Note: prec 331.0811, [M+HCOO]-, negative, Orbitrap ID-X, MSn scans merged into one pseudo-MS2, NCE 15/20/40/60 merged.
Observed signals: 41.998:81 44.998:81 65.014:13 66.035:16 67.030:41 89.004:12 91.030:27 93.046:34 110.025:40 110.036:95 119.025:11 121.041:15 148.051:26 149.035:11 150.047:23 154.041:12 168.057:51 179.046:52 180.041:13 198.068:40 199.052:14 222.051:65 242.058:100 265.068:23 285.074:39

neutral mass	286.0826
candidate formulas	C9H17ClF2N4S (-0.5 ppm), C9H11FN6O4 (+1.1 ppm), C9H19FN2O3S2 (+2.7 ppm), C14H13F3O3 (+4.3 ppm); 22 CHNOPSFCl formulas within 5 ppm
formula	C9H11FN6O4
diagnostic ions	41.998 = cyanate
name	Azvudine
smiles	[N-]=[N+]=NC1(CO)OC(n2ccc(N)nc2=O)C(F)C1O
